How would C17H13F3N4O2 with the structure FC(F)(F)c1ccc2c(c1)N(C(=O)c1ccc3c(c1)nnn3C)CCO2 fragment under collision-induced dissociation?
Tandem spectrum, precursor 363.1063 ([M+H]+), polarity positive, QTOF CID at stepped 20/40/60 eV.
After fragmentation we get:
77.039 (3), 78.034 (3), 104.050 (17), 117.022 (5), 132.045 (49), 133.065 (6), 160.051 (30), 343.101 (100), 363.107 (27)
CCS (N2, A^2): 175.5
